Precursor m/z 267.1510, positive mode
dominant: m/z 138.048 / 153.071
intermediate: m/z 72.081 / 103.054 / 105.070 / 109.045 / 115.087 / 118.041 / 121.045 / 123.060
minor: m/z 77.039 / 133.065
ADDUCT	[M+H]+
FORMULA	C14H19FN2O2
SMILES	C=C(C)CNC(=O)NC(C)c1ccc(OC)c(F)c1
INSTRUMENT	Bruker timsTOF Pro 2
COLLISION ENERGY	40 eV
CCS	161.4
